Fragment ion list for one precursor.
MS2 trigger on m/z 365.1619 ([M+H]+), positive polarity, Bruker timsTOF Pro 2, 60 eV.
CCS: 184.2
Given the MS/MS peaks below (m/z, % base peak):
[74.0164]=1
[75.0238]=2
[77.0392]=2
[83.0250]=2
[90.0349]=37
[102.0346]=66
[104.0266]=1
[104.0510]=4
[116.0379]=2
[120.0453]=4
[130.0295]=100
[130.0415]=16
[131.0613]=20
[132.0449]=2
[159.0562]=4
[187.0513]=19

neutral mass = 364.1535
formula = C20H20N4O3
rdbe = 13
smiles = Cc1noc(-c2ccccc2C(=O)N2CCN(c3ccccc3O)CC2)n1
